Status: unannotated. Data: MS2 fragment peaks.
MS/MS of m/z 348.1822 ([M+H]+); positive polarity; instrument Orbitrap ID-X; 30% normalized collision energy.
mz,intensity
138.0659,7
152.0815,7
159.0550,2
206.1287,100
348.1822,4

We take [M+H]+, so the intact neutral weighs 348.1822 - 1.0073 = 347.1749 Da.
Formula: C17H22FN5O2, -2.4 ppm, RDBE 9 (one of 21 candidates at 5 ppm).
Product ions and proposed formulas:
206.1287 C11H16N3O+, loss of C6H7FN2O
152.0815 C7H10N3O+, loss of C10H13FN2O
138.0659 C6H8N3O+, loss of C11H15FN2O
Matched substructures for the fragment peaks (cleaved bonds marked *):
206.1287 *CC1CCN(c2nccc(OC)n2)CC1
The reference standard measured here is 2-(4-{[(6-ethyl-5-fluoropyrimidin-4-yl)oxy]methyl}piperidin-1-yl)-4-methoxypyrimidine, C17H22FN5O2, CCc1ncnc(OCC2CCN(c3nccc(OC)n3)CC2)c1F.
